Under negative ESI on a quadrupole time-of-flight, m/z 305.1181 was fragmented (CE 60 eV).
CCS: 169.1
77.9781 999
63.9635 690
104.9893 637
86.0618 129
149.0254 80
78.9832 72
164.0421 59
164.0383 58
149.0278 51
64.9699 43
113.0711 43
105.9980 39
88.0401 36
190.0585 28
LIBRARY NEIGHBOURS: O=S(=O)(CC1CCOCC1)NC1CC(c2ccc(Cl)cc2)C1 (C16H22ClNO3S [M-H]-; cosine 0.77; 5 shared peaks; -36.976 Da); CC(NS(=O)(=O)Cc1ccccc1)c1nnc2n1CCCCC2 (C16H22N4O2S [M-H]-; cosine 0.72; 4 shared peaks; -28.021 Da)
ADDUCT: [M-H]-
FORMULA: C12H22N2O5S
PRECURSOR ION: C12H21N2O5S-
FRAGMENTS: 164.0383 C5H10NO3S-; 104.9893 C2H3NO2S-; 86.0618 C4H8NO-; 77.9781 CH2O2S-; 63.9635 O2S-
GROUPS: amide, sulfonamide, morpholine
SMILES: CC(NS(=O)(=O)CC1CCOC1)C(=O)N1CCOCC1
NAME: N-[1-(morpholin-4-yl)-1-oxopropan-2-yl]-1-(oxolan-3-yl)methanesulfonamide
